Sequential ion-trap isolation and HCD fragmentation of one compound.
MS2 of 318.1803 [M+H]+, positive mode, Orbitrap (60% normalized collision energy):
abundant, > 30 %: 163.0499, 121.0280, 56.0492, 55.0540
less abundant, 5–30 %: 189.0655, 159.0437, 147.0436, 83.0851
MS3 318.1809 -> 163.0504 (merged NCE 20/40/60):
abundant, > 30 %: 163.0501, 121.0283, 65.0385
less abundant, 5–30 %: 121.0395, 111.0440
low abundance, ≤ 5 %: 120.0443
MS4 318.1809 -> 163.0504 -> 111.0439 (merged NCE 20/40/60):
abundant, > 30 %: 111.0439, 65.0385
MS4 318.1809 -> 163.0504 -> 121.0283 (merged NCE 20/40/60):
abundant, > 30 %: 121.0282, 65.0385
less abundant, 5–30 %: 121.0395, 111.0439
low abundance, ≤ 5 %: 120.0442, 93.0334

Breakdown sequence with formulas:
C17H24N3O3+ -(C9H17NO)-> C8H7N2O2+ -(C2N2)-> C6H7O2+
C17H24N3O3+ -(C9H17NO)-> C8H7N2O2+ -(CH2N2)-> C7H5O2+
FORMULA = C17H23N3O3
SMILES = OC(CNC1CCCCC1)COc1ccc(-c2nnco2)cc1
